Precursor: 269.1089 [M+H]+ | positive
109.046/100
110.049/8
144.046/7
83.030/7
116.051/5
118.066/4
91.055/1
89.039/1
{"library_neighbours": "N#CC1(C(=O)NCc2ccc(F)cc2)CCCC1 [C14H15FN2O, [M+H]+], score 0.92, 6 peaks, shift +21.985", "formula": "C16H13FN2O", "fragments": "144.046 C9H6NO+, 109.046 C7H6F+", "diagnostic_ions": "109.046 = fluorobenzyl", "name": "N-[(4-fluorophenyl)methyl]-1H-indole-6-carboxamide", "smiles": "O=C(NCc1ccc(F)cc1)c1ccc2cc[nH]c2c1", "instrument": "Bruker timsTOF Pro 2", "collision_energy": "40 eV", "ccs": "164.2"}
